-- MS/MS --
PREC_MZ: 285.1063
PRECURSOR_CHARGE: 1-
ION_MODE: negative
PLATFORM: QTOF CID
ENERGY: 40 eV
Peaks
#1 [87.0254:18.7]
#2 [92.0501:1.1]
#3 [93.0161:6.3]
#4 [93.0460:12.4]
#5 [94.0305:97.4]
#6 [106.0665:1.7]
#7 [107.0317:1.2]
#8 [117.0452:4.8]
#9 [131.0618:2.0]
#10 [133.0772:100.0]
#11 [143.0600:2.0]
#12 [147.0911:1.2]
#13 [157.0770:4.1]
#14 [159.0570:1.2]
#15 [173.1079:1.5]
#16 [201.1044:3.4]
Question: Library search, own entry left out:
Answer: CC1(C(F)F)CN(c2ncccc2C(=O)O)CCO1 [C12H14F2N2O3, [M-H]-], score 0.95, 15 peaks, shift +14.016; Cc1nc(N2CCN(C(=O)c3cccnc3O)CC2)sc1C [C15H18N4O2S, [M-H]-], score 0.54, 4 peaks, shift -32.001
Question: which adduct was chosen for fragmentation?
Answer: [M-H]-
Question: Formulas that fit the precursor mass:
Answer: C16H18N2OS (-1.4 ppm), C13H16F2N2O3 (+2.4 ppm), C8H20ClFN6S (-2.4 ppm), C11H18F4N2S (+3.1 ppm), C11H16ClFN6 (+9.4 ppm); 30 CHNOPSFCl formulas within 10 ppm
Question: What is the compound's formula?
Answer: C13H16F2N2O3
Question: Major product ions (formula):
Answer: 157.0770 C10H9N2-; 133.0772 C8H9N2-; 117.0452 C7H5N2-; 93.0460 C5H5N2-; 93.0161 C3H3F2O-; 87.0254 C4H4FO-
Question: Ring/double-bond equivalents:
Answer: 6
Question: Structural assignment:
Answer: CC1CN(c2ncccc2C(=O)O)CC(C)(C(F)F)O1
